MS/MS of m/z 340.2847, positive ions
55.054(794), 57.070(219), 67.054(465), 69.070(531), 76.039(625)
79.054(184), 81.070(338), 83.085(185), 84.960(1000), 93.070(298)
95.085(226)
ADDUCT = [M+H]+
NEUTRAL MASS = 339.2773
FORMULA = C20H37NO3
NP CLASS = Fatty acids; Fatty amides; N-acyl amines
GROUPS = carboxylic acid; amide; long alkyl chain
SMILES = CCCCCCCCC=CCCCCCCCC(=O)NCC(=O)O
NAME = N-oleoylglycine
INSTRUMENT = Orbitrap ID-X
COLLISION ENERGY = NCE 60%
